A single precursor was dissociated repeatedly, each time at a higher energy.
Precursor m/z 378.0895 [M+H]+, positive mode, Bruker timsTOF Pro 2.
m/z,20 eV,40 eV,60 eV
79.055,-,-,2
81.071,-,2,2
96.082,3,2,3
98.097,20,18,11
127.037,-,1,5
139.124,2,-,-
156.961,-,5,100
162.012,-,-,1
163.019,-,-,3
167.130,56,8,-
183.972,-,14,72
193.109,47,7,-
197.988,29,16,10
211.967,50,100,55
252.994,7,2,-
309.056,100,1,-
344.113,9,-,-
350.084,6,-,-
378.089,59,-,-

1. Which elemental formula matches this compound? C17H17Cl2N5O
2. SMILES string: O=C(c1cc2c(Cl)c(Cl)ccc2[nH]1)N1CCCC(Cn2ccnn2)C1
